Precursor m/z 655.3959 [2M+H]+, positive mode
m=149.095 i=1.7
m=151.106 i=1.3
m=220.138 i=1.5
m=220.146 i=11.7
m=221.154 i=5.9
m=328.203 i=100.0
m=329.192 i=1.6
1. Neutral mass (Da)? 327.1947
2. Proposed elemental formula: C19H25N3O2
3. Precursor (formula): C38H51N6O4+
4. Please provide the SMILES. CCC(Oc1ccccc1C)C(=O)N1CCCC(c2ncc[nH]2)C1
5. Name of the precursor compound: 1-[3-(1H-imidazol-2-yl)piperidin-1-yl]-2-(2-methylphenoxy)butan-1-one
6. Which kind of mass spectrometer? Bruker timsTOF Pro 2
7. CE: 40 eV
8. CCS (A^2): 259.6
